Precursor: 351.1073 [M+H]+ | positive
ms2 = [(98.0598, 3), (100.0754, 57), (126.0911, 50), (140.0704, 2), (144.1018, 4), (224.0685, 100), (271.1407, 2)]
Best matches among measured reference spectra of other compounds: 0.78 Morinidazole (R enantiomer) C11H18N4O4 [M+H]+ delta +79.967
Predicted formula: C11H19N4O7P
Key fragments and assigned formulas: 224.0685 C7H15NO5P+; 126.0911 C7H12NO+; 100.0754 C5H10NO+
Sum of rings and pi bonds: 5
SMILES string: Cc1ncc([N+](=O)[O-])n1CC(CN1CCOCC1)OP(=O)(O)O
State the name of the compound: Dextrorotation nimorazole phosphate ester
MS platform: Orbitrap ID-X
Collision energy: NCE 30%
